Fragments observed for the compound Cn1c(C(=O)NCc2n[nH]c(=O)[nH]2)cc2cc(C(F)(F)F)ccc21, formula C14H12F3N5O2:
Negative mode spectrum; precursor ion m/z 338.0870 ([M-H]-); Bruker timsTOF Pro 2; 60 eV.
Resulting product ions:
strong (>30%): 196.0369 [C10H5F3N-]
medium (5-30%): 184.0390 [C9H5F3N-] 84.0207 [C2H2N3O-] 178.0486 158.0413 [C10H5FN-] 196.0429 96.0185 [C3H2N3O-] 126.0328 [C4H4N3O2-]
